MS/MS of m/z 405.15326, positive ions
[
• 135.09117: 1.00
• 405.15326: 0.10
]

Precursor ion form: [M+H]+
Which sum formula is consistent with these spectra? C20H19F3N4O2
Write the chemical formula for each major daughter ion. 135.09117 C8H11N2+
SMILES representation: Cc1oc(-c2cccc(C(F)(F)F)c2)nc1C(=O)NC1CCCc2nn(C)cc21
MS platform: Orbitrap ID-X
Collision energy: 20% (normalized)
